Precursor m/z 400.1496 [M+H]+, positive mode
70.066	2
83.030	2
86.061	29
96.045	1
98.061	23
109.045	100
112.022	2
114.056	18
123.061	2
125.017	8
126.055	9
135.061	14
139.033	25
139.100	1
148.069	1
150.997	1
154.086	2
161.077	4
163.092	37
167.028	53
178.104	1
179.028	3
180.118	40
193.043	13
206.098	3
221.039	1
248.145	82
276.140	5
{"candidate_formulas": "C15H21F4N3O5 (+1.5 ppm), C21H22FN3O2S (+1.6 ppm), C14H26ClN3O8 (+3.7 ppm); 130 CHNOPSFCl formulas within 10 ppm", "formula": "C21H22FN3O2S", "precursor_ion": "C21H23FN3O2S+", "rdbe": "12", "groups": "amide, benzene ring, pyrrolidine, thiophene, aryl fluoride", "smiles": "c1(F)ccc(CC2CCCN2C(=O)CCCc2nc(-c3cccs3)no2)cc1", "instrument": "Bruker timsTOF Pro 2", "collision_energy": "40 eV", "ccs": "189.8"}
